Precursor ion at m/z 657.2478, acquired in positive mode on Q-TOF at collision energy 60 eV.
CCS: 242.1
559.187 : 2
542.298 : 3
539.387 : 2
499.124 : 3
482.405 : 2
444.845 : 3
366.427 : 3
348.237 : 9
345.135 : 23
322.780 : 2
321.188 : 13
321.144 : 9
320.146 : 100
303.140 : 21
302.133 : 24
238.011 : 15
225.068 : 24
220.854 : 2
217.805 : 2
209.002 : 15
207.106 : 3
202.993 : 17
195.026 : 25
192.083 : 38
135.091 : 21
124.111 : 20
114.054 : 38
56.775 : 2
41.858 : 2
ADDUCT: [2M+Na]+
FORMULA: C15H16FN5O2
PRECURSOR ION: C30H32F2N10NaO4+
FRAGMENTS: 114.054 C5H8NO2+
SMILES: Cn1ncc(C(=O)NC2CCN(Cc3ccc(F)cc3)C2=O)n1
